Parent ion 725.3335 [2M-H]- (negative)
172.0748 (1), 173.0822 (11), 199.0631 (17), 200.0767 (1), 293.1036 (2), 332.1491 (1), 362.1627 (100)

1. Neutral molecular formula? C20H21N5O2
2. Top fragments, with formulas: 362.1627 C20H20N5O2-; 199.0631 C10H7N4O-
3. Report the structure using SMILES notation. Cc1nc(-c2cccc(NC(=O)c3ccccc3N3CCOCC3)c2)n[nH]1
4. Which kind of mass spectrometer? Bruker timsTOF Pro 2
5. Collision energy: 60 eV
6. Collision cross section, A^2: 257.4
